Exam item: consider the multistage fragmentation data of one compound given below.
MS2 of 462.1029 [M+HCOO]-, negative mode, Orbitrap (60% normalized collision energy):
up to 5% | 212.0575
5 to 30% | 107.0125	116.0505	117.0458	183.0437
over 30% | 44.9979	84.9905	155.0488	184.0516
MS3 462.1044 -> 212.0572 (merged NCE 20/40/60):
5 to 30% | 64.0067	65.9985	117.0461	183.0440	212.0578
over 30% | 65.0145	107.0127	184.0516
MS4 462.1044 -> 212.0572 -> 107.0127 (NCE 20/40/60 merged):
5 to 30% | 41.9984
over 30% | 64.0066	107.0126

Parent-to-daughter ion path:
C20H15F3N5O5- -(C10H9F3O4)-> C10H6N5O-
Formula	C19H14F3N5O3
Smiles	O=c1c2nnn(-c3ccccc3)c2ncn1CC(O)c1ccc(OC(F)(F)F)cc1
